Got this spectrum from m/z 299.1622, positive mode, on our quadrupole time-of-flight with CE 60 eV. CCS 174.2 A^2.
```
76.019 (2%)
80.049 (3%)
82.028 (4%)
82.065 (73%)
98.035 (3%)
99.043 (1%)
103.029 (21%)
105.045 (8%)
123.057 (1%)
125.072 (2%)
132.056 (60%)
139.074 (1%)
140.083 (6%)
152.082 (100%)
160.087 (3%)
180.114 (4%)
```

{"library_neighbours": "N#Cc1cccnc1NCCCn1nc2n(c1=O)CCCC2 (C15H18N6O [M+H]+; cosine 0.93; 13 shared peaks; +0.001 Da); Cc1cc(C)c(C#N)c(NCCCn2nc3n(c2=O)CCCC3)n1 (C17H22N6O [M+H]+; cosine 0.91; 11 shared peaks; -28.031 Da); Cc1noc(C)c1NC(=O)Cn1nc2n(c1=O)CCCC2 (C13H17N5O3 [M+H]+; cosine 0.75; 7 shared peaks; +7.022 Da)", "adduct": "[M+H]+", "neutral_mass": "298.1542", "formula": "C15H18N6O", "fragments": "180.114 C9H14N3O+; 160.087 C9H10N3+; 152.082 C7H10N3O+; 140.083 C6H10N3O+; 132.056 C7H6N3+; 105.045 C6H5N2+; 103.029 C6H3N2+; 80.049 C5H6N+", "name": "6-[(3-{3-oxo-2H,3H,5H,6H,7H,8H-[1,2,4]triazolo[4,3-a]pyridin-2-yl}propyl)amino]pyridine-3-carbonitrile", "smiles": "N#Cc1ccc(NCCCn2nc3n(c2=O)CCCC3)nc1"}
